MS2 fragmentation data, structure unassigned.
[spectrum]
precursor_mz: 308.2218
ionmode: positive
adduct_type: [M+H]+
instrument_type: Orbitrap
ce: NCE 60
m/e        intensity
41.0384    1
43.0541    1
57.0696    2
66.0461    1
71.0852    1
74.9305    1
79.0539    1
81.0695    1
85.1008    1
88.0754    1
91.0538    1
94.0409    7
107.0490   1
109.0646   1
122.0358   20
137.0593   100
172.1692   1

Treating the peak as [M+H]+ leaves a neutral of 308.2218 - 1.0073 = 307.2145 Da.
Entry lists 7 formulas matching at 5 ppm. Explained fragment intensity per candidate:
C18H29NO3 -0.7 ppm, 100%
C13H30ClN5O +2.1 ppm, 90%
C12H30N5O2P +2.6 ppm, 11%
C11H26FN7O2 +4.3 ppm, 25%
In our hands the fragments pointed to C18H29NO3: -0.7 ppm, RDBE 5.
Interpreting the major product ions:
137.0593 C8H9O2+, loss of C10H21NO
122.0358 C7H6O2+, loss of C11H24NO
94.0409 C6H6O+, loss of C12H24NO2
Confirmed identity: n-vanillyldecanamide, C18H29NO3, CCCCCCCCCC(=O)NCc1ccc(O)c(OC)c1
Where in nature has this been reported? Capsicum annuum
